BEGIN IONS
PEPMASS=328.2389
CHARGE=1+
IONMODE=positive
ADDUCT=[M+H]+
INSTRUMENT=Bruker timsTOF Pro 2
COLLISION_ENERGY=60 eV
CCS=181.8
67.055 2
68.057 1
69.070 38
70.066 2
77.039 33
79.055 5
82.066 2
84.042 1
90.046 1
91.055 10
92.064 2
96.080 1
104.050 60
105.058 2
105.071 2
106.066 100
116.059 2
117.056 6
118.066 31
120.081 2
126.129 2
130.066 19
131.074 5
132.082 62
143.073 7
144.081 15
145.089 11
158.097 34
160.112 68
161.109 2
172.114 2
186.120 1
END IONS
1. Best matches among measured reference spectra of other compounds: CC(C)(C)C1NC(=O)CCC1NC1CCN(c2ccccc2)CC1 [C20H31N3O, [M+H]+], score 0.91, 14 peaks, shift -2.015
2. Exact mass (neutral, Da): 327.2311
3. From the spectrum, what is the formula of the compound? C20H29N3O
4. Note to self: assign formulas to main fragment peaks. 160.112 C11H14N+; 132.082 C9H10N+; 106.066 C7H8N+
5. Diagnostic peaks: 77.039 = phenyl
6. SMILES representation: c1(N2CCC(NC(=O)N(C3CC3)C(C)C3CC3)CC2)ccccc1
